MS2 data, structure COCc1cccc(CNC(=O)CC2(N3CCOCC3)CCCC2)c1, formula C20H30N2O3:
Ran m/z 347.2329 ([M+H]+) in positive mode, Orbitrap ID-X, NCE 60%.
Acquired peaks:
55.0542 35 C4H7+
70.0650 24 C4H8N+
73.0647 37 C4H9O+
79.0541 43 C6H7+
81.0698 175 C6H9+
88.0756 139 C4H10NO+
105.0698 304 C8H9+
112.1121 28 C7H14N+
137.0347 31
154.1226 999 C9H16NO+
